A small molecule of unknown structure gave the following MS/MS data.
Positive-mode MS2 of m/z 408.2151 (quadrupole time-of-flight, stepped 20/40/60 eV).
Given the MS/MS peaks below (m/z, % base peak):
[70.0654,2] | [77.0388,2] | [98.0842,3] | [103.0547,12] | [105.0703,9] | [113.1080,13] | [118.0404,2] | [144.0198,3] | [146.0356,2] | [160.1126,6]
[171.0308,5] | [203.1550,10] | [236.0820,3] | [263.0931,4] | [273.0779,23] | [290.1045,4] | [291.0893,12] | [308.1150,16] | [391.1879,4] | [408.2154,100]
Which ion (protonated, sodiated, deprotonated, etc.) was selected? [M+H]+. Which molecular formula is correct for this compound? C21H25N7O2. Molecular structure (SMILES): CN1CCN(CC(NC(=O)c2ccnc3c(C(N)=O)cnn23)c2ccccc2)CC1.
